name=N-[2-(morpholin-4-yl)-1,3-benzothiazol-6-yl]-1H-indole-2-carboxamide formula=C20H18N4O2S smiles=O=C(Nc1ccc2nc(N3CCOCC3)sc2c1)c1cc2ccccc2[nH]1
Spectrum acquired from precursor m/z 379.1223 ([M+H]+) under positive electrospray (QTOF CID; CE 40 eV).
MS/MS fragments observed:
strong (>30%): 236.086 [C11H14N3OS+] 262.065 [C12H12N3O2S+]
medium (5-30%): 192.060 [C9H10N3S+] 218.039 [C10H8N3OS+] 238.084 379.123 [C20H19N4O2S+]
weak (<5%): 144.046 [C9H6NO+] 264.063
